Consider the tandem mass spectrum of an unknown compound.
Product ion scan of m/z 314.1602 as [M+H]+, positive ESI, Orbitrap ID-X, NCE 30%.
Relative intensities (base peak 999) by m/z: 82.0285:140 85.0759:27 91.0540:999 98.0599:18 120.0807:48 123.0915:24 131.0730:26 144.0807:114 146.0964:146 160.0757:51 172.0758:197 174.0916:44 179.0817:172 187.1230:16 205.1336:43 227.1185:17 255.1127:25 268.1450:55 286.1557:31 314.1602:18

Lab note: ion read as [M+H]+, so M = 314.1602 - 1.0073 = 313.1529 Da.
My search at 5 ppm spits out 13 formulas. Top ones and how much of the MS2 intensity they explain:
C11H20ClN9 -0.3 ppm, 80%
C15H23NO6 +1.2 ppm, 63%
C16H19N5O2 -3.0 ppm, 100%
C14H18F3N5 +4.8 ppm, 64%
Assigning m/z 82.0285 as C4H4NO+ works for C16H19N5O2; the same peak has no subformula in C11H20ClN9.
Given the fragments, C16H19N5O2 is the most plausible formula (-3.0 ppm; RDBE 10).
Fragment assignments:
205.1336 C12H17N2O+, loss of C4H3N3O
174.0916 C11H12NO+, loss of C5H8N4O
172.0758 C11H10NO+, loss of C5H10N4O
160.0757 C10H10NO+, loss of C6H10N4O
146.0964 C10H12N+, loss of C6H8N4O2
144.0807 C10H10N+, loss of C6H10N4O2
120.0807 C8H10N+, loss of C8H10N4O2
91.0540 C7H7+, loss of C9H13N5O2; benzyl/tropylium
82.0285 C4H4NO+, loss of C12H16N4O
Record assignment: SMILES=Cn1cc(C(=O)NCC2CC(=O)N(Cc3ccccc3)C2)nn1; formula=C16H19N5O2
